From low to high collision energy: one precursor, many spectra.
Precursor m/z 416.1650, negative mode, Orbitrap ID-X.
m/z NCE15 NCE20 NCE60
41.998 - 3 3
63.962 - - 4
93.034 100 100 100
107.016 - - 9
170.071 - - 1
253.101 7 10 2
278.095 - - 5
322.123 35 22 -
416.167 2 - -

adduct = [M-H]-
formula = C21H27N3O4S
smiles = CCCS(=O)(=O)N1CCc2ccc(NC(=O)NCCOc3ccccc3)cc2C1
